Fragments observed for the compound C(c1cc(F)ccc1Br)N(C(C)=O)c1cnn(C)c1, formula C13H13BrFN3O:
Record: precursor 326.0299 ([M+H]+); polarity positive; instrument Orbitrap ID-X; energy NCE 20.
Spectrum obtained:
110.0710 = 5%
152.0815 = 7%
186.9551 = 36%
204.0930 = 2%
246.1036 = 5%
266.9924 = 3%
284.0192 = 11%
326.0294 = 100%
